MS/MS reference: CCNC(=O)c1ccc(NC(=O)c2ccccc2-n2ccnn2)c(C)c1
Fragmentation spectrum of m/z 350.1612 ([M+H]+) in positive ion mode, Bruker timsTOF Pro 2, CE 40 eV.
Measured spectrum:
89.038,0.09
91.054,0.02
104.026,0.04
106.065,0.04
116.050,1.00
117.033,0.03
118.065,0.04
120.044,0.03
134.060,0.09
135.045,0.02
143.061,0.26
144.045,0.56
203.118,0.04
233.106,0.02
234.079,0.04
249.102,0.03
